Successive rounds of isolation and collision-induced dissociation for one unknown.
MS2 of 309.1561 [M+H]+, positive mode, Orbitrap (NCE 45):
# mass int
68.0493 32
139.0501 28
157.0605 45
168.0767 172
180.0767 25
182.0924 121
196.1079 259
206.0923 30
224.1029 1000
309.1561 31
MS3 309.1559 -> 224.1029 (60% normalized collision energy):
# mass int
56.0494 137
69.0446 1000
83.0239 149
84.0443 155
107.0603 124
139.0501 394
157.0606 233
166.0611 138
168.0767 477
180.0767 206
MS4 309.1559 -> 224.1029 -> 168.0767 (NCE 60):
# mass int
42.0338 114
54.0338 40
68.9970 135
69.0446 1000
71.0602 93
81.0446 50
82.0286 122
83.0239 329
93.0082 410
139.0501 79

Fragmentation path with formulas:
C14H21N4O4+ -(C4H7NO)-> C10H14N3O3+ -(C3H4O)-> C7H10N3O2+
formula	C14H20N4O4
smiles	COc1cc(OC)nc(N2CCOC(C(=O)NC3CC3)C2)n1
